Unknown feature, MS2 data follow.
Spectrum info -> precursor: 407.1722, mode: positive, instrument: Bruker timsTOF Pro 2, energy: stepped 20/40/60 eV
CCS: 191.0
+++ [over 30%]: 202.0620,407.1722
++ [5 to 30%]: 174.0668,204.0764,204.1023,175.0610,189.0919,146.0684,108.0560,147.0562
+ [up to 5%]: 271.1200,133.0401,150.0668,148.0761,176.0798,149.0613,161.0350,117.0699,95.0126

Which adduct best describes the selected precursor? [M+H]+
Identify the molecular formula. C22H22N4O4
Predicted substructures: amide; benzene ring; pyridine; pyrrolidine; pyrazole
Give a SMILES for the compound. Cn1cc(-n2cc(C(=O)N3CCCC3c3cccc4c3OCCO4)ccc2=O)cn1
